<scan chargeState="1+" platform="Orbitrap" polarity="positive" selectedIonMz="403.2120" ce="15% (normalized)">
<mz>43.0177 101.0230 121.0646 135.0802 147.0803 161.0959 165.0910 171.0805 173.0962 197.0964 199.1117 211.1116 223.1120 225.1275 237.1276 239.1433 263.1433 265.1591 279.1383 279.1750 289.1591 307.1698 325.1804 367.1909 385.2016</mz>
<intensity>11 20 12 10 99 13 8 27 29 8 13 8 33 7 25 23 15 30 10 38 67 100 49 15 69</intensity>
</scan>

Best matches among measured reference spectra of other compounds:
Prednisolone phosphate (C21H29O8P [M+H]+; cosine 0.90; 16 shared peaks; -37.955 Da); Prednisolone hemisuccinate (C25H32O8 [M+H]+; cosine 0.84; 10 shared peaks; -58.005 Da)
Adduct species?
[M+H]+
Monoisotopic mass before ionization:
402.2042
What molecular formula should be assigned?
C23H30O6
Precursor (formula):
C23H31O6+
Into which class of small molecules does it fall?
Steroids and steroid derivatives / Pregnane steroids
Connectivity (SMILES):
CC(=O)OCC(=O)C1(O)CCC2C3CCC4=CC(=O)C=CC4(C)C3C(O)CC21C
Any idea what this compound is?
prednisolone acetate
